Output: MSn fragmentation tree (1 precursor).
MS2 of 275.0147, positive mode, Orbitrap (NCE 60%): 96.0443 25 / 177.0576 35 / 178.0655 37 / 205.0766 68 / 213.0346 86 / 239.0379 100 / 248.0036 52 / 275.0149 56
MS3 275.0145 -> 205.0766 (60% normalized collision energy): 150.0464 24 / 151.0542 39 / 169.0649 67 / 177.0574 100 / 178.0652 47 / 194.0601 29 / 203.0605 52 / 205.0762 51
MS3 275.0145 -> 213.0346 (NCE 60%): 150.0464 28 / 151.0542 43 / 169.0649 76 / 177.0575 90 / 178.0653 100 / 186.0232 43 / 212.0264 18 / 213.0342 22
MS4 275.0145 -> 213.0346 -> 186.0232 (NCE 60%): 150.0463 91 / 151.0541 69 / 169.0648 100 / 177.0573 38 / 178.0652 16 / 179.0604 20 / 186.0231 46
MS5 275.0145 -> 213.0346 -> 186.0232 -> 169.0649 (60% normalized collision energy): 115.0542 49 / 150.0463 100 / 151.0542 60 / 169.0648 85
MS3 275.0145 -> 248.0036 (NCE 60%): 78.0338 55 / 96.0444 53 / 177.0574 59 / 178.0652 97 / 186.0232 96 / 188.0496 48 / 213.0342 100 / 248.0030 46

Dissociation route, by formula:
C14H9Cl2N2+ -(Cl2)-> C14H9N2+
C14H9Cl2N2+ -(CHClN)-> C13H8ClN+ -(CHN)-> C12H7Cl+
C14H9Cl2N2+ -(CHN)-> C13H8Cl2N+
{"adduct": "[M+H]+", "formula": "C14H8Cl2N2", "class": "Halobenzenes", "smiles": "N#CC(=Cc1cc(Cl)cc(Cl)c1)c1cccnc1"}
